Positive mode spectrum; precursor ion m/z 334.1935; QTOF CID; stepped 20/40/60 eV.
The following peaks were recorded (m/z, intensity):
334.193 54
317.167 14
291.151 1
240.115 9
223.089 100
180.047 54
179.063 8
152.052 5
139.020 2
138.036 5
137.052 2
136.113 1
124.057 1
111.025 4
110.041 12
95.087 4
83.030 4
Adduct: [M+H]+
Formula: C18H24FN3O2
Smiles: C(=O)(c1cc(NC(C)=O)ccc1F)N1CCNC2(CCCCC2)C1
